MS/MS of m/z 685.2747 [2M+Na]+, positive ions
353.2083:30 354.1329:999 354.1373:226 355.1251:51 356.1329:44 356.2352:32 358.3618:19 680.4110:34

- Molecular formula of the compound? C19H17N5O
- Identify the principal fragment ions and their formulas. 354.1329 C19H17N5NaO+
- Which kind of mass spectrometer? Bruker timsTOF Pro 2
- CE: 20/40 eV combined
- CCS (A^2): 278.3
